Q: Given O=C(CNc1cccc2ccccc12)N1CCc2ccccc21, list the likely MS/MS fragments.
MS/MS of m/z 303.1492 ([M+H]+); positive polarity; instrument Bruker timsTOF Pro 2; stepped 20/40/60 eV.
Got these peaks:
Minor [<5%]: 154.066,155.072,303.149
Moderate [5-30%]: 120.081,127.055,128.062,143.073
Major [>30%]: 129.070,156.081
